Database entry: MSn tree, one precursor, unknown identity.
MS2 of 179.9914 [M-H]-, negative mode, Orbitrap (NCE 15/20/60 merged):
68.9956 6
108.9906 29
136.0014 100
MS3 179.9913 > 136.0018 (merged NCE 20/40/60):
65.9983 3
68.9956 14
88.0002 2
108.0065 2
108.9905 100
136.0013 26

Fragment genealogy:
C5HF3NO3- -(CO2)-> C4HF3NO-
- Deduce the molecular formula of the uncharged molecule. C5H2F3NO3
- Top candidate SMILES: O=C(O)c1ocnc1C(F)(F)F
